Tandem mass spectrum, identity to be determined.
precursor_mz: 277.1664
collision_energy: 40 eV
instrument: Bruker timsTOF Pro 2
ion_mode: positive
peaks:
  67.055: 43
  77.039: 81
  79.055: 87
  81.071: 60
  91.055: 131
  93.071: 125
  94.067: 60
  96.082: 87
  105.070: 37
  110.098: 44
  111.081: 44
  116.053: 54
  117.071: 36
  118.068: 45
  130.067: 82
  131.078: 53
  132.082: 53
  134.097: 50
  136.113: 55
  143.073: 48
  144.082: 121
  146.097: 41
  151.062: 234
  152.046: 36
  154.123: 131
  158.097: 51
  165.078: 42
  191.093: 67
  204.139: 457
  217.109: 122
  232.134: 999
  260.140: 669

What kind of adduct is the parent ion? [M+H]+
Give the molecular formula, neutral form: C14H20N4O2
Resolved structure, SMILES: NC(=O)c1ccc(N2CCCC3(CCCCO3)C2)nn1
